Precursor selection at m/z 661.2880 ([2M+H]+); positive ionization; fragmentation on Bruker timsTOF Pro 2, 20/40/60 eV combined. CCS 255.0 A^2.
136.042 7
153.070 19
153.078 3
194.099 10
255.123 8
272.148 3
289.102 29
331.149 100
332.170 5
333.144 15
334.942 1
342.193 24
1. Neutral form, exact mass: 330.1413
2. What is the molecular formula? C15H23FN2O3S
3. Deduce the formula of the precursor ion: C30H47F2N4O6S2+
4. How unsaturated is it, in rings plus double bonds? 5
5. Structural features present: amide; sulfonamide; benzene ring; aryl fluoride
6. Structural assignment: CC(C)N(CCCNC(=O)Cc1ccc(F)cc1)S(C)(=O)=O
